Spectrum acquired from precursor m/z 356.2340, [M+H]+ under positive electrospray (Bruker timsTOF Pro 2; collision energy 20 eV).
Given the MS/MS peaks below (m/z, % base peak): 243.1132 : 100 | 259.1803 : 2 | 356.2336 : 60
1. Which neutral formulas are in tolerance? C21H29N3O2 (+2.1 ppm), C13H33N5O4S (+3.9 ppm), C16H27F2N7 (-8.1 ppm), C18H30F5N (-8.8 ppm); 31 CHNOPSFCl formulas within 10 ppm
2. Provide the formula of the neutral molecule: C21H29N3O2
3. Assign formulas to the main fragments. 243.1132 C14H15N2O2+
4. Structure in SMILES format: Cc1ccc(C(=O)N2CC(C)CC(C)C2)cc1NCc1c(C)noc1C
